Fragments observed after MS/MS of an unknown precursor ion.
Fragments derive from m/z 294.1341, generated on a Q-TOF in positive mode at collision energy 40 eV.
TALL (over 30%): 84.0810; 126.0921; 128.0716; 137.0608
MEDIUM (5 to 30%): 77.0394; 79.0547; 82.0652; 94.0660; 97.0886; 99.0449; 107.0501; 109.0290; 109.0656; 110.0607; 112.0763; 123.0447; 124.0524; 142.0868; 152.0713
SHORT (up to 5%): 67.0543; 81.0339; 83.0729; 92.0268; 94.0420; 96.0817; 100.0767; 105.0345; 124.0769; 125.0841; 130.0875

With [M+H]+ as the ion type, we get M = 294.1341 - 1.0073 = 293.1268.
We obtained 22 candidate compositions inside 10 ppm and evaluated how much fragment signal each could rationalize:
C8H19N7O3S -0.6 ppm, 99%
C15H19NO5 +1.7 ppm, 100%
C9H20N5O4P +5.2 ppm, 99%
C13H16FN5O2 -6.8 ppm, 100%
C14H20N3O2P -8.5 ppm, 100%
Candidate C15H19NO5 preferred (+1.7 ppm, RDBE 7); candidates such as C13H16FN5O2 achieve the same coverage only with more heteroatom kinds.
Key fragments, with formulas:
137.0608 C8H9O2+, loss of C7H11NO3
128.0716 C6H10NO2+, loss of C9H10O3
126.0921 C7H12NO+, loss of C8H8O4
124.0524 C7H8O2+, loss of C8H12NO3
109.0656 C7H9O+, loss of C8H11NO4
107.0501 C7H7O+, loss of C8H13NO4
84.0810 C5H10N+, loss of C10H10O5; tetrahydropyridinium (piperidine type)
Confirmed: COc1ccc(OCC(=O)N2CCCC(C(=O)O)C2)cc1 (C15H19NO5).
